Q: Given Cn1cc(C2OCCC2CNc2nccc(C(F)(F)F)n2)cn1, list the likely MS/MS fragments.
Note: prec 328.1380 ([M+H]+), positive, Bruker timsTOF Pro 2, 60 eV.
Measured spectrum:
93.058 : 19,
94.065 : 43,
95.061 : 48,
102.015 : 76,
106.040 : 16,
106.065 : 11,
107.060 : 21,
108.081 : 20,
119.061 : 13,
120.068 : 10,
121.076 : 47,
122.084 : 42,
123.092 : 32,
129.026 : 78,
133.077 : 9,
135.092 : 25,
147.017 : 24,
153.103 : 32,
156.037 : 69,
176.044 : 100
CCS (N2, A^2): 169.2
